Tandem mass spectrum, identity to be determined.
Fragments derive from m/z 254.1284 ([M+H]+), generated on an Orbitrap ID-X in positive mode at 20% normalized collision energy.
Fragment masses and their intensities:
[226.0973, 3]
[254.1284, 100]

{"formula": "C15H15N3O", "smiles": "CCOc1ccc2nc3cc(N)ccc3c(N)c2c1", "name": "Ethacridine"}
